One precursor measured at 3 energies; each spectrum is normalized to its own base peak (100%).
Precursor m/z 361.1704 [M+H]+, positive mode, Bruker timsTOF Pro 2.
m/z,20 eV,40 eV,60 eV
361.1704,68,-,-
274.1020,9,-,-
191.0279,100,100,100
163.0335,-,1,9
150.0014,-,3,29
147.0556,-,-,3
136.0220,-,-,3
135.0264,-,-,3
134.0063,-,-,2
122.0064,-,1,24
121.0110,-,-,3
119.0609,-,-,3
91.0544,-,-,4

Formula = C18H24N4O2S
Smiles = CC1C(N2CCOCC2)CCN1C(=O)c1cn(C)nc1-c1cccs1
